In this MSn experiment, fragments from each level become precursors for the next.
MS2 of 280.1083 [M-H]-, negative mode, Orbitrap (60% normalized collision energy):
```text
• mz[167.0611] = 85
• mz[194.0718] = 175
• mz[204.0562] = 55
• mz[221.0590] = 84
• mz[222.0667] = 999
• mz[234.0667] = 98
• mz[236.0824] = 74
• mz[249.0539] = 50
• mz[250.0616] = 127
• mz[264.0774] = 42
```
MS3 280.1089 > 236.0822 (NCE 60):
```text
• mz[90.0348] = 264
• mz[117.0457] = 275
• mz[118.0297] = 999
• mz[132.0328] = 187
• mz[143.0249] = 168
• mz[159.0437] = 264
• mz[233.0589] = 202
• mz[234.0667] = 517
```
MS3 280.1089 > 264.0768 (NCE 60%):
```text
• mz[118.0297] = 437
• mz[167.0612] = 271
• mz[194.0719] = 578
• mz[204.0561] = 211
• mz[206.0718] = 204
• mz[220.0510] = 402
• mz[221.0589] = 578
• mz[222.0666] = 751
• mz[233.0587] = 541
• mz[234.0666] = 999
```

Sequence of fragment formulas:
C16H14N3O2- -(C2H4O)-> C14H10N3O-
C16H14N3O2- -(CH4)-> C15H10N3O2-
1. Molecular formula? C16H15N3O2
2. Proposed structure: c1(OC)cc2c(Nc3ccccc3)ncnc2cc1OC
